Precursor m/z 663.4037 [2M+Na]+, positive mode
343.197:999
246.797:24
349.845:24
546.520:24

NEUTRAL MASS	320.2075
FORMULA	C16H27F3N2O
INSTRUMENT	Bruker timsTOF Pro 2
COLLISION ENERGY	40 eV
CCS	253.2
